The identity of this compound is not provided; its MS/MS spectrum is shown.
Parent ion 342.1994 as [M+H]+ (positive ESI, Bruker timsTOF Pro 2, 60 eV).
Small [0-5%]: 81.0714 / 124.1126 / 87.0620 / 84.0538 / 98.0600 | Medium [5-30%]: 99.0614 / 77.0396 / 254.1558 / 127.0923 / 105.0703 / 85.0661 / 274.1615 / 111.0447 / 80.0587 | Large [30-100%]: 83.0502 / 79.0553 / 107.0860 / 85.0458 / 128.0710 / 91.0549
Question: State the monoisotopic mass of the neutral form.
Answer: 341.1915
Question: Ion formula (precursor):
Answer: C17H26F2N3O2+
Question: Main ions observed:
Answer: 128.0710 C6H10NO2+; 107.0860 C8H11+; 99.0614 C6H8F+; 85.0458 C5H6F+; 83.0502 C5H7O+
Question: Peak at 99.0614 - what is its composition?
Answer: C6H8F+
Question: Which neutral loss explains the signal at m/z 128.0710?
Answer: C11H16F2N2
Question: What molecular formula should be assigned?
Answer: C17H25F2N3O2
Question: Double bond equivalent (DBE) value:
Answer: 6
Question: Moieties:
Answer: amide; pyrazole
Question: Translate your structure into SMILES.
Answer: O=C(NCCC1CCC(F)(F)CC1)C1OCCC1Cn1cccn1
